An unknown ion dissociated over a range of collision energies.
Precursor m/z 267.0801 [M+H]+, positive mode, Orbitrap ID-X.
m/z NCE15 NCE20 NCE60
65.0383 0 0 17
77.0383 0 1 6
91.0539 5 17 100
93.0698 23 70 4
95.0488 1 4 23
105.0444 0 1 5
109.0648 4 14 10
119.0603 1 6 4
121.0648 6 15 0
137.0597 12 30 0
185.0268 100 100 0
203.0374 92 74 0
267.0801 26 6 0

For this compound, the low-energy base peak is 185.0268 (C8H9O3S+) and the high-energy base peak is 91.0539 (C7H7+).
formula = C12H14N2O3S
smiles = COc1ccc(C)cc1S(=O)(=O)n1ccc(C)n1
